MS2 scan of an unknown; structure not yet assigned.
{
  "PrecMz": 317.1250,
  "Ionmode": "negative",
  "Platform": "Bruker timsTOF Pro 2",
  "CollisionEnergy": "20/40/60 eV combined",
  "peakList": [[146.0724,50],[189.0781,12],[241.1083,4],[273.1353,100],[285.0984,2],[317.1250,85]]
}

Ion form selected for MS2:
[M-H]-
Chemical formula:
C15H18N4O4
SMILES:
COC1(C(=O)O)CCN(C(=O)c2cnc3c(c2)c(C)nn3C)C1
So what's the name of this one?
1-{1,3-dimethyl-1H-pyrazolo[3,4-b]pyridine-5-carbonyl}-3-methoxypyrrolidine-3-carboxylic acid
